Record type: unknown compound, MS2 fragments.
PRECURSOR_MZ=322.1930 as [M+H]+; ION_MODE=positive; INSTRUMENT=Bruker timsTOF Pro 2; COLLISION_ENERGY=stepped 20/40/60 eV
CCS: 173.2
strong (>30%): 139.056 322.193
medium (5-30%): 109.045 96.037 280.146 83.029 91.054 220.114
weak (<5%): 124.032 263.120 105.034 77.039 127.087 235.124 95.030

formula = C17H24FN3O2
smiles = COc1cccc(CN2CCC3C(C2)NC(=O)N3C(C)C)c1F
name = (3aR,7aS)-5-[(2-fluoro-3-methoxyphenyl)methyl]-1-(propan-2-yl)-octahydro-1H-imidazo[4,5-c]pyridin-2-one
